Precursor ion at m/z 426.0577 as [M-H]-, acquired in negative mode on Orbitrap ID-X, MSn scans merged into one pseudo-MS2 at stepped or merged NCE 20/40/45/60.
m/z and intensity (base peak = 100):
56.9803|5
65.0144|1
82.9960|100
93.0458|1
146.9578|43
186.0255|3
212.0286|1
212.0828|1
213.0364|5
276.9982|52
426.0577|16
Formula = C20H17N3O4S2
Fragments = 146.9578 C4H3O2S2-; 82.9960 C4H3S-
Smiles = n1c(-c2ccc(NS(=O)(=O)c3cccs3)cc2)noc1-c1ccc(OCC)cc1
